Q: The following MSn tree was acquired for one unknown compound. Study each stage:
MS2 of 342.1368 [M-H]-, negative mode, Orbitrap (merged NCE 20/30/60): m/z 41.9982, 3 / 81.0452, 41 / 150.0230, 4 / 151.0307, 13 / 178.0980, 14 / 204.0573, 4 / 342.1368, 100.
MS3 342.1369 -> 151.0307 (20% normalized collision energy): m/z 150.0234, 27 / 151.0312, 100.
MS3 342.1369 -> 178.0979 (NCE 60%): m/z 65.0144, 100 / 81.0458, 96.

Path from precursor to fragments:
C17H17FN5O2- -(C8H5FN2O)-> C9H12N3O-
{"formula": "C17H18FN5O2", "smiles": "Cn1cc(C(=O)NC2CCN(c3nc4c(F)cccc4o3)CC2)cn1"}
